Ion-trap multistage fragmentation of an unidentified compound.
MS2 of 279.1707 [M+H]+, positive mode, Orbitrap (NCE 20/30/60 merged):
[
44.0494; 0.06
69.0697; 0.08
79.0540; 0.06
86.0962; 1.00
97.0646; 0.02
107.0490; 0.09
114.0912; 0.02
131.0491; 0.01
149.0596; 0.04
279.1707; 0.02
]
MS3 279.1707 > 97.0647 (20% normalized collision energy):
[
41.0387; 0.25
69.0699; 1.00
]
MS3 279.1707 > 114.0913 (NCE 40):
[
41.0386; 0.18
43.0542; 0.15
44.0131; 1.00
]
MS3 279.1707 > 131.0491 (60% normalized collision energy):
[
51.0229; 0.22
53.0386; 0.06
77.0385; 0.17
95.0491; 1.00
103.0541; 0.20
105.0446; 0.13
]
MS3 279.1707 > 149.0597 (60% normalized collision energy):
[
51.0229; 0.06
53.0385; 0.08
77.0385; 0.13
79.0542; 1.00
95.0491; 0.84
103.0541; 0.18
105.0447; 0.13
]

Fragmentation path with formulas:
C15H23N2O3+ -(C9H14N2O2)-> C6H9O+
C15H23N2O3+ -(C9H11NO2)-> C6H12NO+
C15H23N2O3+ -(C6H16N2O2)-> C9H7O+
C15H23N2O3+ -(C6H14N2O)-> C9H9O2+
Formula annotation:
C15H22N2O3
Enter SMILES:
c1ccccc1C(CC(=O)O)NC(=O)C(N)(CC)CC
Library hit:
3-(2-amino-2-ethylbutanamido)-3-phenylpropanoic acid
